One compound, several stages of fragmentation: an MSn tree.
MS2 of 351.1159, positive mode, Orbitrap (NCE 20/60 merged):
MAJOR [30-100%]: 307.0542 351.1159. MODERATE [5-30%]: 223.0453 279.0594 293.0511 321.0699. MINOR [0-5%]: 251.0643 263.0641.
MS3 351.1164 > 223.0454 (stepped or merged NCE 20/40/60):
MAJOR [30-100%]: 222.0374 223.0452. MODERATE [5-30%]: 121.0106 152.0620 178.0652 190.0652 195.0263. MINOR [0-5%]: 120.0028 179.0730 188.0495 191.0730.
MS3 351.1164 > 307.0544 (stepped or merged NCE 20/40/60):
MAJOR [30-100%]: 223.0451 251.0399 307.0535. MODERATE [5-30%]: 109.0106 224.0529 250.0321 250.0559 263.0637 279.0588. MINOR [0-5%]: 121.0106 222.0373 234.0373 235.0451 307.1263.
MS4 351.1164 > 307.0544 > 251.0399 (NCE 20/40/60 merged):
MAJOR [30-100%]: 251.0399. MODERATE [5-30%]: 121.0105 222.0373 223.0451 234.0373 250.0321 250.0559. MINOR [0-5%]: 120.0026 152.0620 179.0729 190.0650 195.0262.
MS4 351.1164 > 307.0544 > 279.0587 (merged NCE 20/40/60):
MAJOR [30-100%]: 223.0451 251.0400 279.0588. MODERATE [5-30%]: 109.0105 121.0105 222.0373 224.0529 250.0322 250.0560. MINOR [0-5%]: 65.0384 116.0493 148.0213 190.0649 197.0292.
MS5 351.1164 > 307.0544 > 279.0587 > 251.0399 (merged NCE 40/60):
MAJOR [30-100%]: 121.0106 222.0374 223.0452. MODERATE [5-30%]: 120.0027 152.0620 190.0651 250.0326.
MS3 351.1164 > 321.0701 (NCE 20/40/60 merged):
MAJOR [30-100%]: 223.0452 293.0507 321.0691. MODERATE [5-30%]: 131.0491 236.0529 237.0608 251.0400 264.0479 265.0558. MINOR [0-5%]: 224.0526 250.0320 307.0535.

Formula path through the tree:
C20H19N2O2S+ -(C3H8)-> C17H11N2O2S+ -(C2H2NO)-> C15H9NOS+
C20H19N2O2S+ -(C3H8)-> C17H11N2O2S+ -(CO)-> C16H11N2OS+ -(CH2N)-> C15H9NOS+
C20H19N2O2S+ -(C2H6)-> C18H13N2O2S+
adduct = [M+H]+
formula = C20H18N2O2S
class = Coumarins and derivatives
np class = Shikimates and Phenylpropanoids; Coumarins; Simple coumarins
name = Coumarin 6
smiles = CCN(CC)c1ccc2cc(-c3nc4ccccc4s3)c(=O)oc2c1
